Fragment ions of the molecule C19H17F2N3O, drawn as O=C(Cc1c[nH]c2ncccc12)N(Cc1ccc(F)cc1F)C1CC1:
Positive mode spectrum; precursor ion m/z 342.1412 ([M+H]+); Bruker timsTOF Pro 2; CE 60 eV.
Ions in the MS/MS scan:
+++ 30-100%: 131.0609 [C8H7N2+]
++ 5-30%: 104.0499, 127.0359 [C7H5F2+], 159.0559 [C9H7N2O+]
CCS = 180.3
